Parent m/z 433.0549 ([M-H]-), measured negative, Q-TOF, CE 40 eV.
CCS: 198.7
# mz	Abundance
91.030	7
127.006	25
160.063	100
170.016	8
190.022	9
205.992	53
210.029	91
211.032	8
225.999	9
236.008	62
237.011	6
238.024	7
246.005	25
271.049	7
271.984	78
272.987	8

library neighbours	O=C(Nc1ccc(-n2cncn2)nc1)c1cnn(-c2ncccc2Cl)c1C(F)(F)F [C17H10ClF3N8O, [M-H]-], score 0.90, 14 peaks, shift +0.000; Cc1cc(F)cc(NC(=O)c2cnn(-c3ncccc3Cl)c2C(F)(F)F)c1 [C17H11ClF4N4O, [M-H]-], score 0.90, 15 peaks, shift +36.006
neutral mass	434.0618
formula	C17H10ClF3N8O
fragments	271.984 C10H2ClF3N3O-; 236.008 C10HF3N3O-; 210.029 C9H3F3N3-; 205.992 C9H2ClFN3-; 160.063 C7H6N5-
rdbe	15
groups	amide, pyridine, pyrazole, trifluoromethyl, aryl chloride
smiles	O=C(Nc1ccc(-n2nccn2)nc1)c1cnn(-c2ncccc2Cl)c1C(F)(F)F
